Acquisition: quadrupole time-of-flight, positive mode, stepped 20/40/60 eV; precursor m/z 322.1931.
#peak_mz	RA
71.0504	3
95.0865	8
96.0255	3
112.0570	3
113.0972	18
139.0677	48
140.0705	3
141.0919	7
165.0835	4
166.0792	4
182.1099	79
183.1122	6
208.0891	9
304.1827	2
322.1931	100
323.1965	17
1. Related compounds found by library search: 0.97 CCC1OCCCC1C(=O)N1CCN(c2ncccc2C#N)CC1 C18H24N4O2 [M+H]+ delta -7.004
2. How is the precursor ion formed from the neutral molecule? [M+H]+
3. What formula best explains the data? C17H24FN3O2
4. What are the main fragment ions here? 182.1099 C9H13FN3+; 139.0677 C7H8FN2+; 113.0972 C7H13O+
5. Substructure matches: amide; pyridine; piperazine; aryl fluoride
6. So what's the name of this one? 1-(2-ethyloxane-3-carbonyl)-4-(3-fluoropyridin-2-yl)piperazine
7. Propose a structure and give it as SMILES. CCC1OCCCC1C(=O)N1CCN(c2ncccc2F)CC1
